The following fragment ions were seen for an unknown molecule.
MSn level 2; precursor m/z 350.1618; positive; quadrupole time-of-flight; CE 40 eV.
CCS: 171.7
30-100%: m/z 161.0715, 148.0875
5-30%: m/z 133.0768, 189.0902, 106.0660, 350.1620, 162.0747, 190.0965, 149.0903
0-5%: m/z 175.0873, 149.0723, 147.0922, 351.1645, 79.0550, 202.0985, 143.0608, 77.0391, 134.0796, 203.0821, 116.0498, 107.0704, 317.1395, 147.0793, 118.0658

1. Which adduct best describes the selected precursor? [M+H]+
2. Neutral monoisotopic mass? 349.1539
3. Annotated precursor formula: C19H20N5O2+
4. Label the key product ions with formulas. 175.0873 C10H11N2O+; 161.0715 C9H9N2O+; 148.0875 C8H10N3+; 133.0768 C8H9N2+; 106.0660 C7H8N+
5. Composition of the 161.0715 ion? C9H9N2O+
6. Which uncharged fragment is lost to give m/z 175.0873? C9H9N3O
7. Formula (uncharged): C19H19N5O2
8. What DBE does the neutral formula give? 13
9. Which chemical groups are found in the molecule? nitrile, pyridine
10. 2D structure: Cc1ccc(-c2noc(CCc3c(C)[nH]c(=O)c(C#N)c3C)n2)nc1C
